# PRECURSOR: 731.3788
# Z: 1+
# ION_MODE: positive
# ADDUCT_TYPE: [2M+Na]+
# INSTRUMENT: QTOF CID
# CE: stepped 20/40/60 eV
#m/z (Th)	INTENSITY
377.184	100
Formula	C21H26N2O3
Fragments	377.184 C21H26N2NaO3+
